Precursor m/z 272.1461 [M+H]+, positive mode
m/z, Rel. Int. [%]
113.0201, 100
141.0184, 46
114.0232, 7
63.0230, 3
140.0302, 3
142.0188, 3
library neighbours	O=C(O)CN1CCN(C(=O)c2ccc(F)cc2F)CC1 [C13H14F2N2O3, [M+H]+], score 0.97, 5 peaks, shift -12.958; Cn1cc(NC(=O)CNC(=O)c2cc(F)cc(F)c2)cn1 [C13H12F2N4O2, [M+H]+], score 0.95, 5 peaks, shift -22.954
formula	C14H19F2NO2
precursor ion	C14H20F2NO2+
groups	amide, alcohol, benzene ring, aryl fluoride
smiles	CC(C)(C)C(CCO)NC(=O)c1ccc(F)c(F)c1
name	3,4-difluoro-N-(1-hydroxy-4,4-dimethylpentan-3-yl)benzamide
instrument	Bruker timsTOF Pro 2
collision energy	60 eV
ccs	160.4
